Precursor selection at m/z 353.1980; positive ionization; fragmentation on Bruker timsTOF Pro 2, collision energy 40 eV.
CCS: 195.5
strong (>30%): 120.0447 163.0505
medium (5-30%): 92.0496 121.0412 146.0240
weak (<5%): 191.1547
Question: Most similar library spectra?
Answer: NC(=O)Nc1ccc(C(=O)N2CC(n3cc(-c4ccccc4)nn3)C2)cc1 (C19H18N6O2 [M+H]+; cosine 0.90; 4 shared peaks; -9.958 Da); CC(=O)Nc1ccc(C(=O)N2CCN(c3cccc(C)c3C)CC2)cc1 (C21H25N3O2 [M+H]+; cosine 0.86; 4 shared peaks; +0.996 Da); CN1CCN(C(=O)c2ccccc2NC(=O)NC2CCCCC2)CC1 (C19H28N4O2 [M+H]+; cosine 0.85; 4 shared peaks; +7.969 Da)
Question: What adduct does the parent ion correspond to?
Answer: [M+H]+
Question: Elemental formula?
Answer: C20H24N4O2
Question: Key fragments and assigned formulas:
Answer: 163.0505 C8H7N2O2+; 146.0240 C8H4NO2+; 120.0447 C7H6NO+; 92.0496 C6H6N+
Question: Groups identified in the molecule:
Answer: amide, aniline nitrogen, urea, benzene ring, piperazine
Question: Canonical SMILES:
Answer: Cc1cccc(N2CCN(C(=O)c3ccc(NC(N)=O)cc3)CC2)c1C
